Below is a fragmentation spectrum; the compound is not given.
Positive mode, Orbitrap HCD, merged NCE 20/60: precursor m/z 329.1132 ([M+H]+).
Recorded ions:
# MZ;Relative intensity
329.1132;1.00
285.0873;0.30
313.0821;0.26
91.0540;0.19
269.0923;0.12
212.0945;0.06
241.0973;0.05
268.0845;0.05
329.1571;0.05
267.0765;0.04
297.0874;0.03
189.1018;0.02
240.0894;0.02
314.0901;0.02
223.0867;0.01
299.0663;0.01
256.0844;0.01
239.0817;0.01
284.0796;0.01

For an [M+H]+ ion, the uncharged species has mass 329.1132 - 1.0073 = 328.1059 Da.
Only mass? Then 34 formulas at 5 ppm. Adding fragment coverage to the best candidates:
C17H16N2O5 0.0 ppm, 98%
C15H18F2N2O2S +0.7 ppm, 91%
C9H18ClFN6O4 -0.9 ppm, 77%
C16H22FO2PS -0.9 ppm, 86%
C17H16N2O5 was retained as the molecular formula: 0.0 ppm, RDBE 11, best fragment agreement.
Here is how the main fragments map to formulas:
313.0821 C16H13N2O5+, loss of CH4
285.0873 C15H13N2O4+, loss of C2H4O
269.0923 C15H13N2O3+, loss of C2H4O2
268.0845 C15H12N2O3+, loss of C2H5O2
241.0973 C14H13N2O2+, loss of C3H4O3
The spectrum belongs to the C17H16N2O5 compound COc1cc2nc(O)c3c(C)nc(C)c(C(=O)O)c3c2cc1OC.
What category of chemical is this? Naphthyridines
